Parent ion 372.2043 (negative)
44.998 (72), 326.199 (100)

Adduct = [M+HCOO]-
Formula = C18H25N5O
Fragments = 326.199 C18H24N5O-
Rdbe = 9
Groups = amide, pyridine, piperidine, pyrazole
Smiles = CCc1cncc(C(=O)NC2CCCN(c3cc(C)nn3C)C2)c1
Instrument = Orbitrap ID-X
Collision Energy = NCE 15%
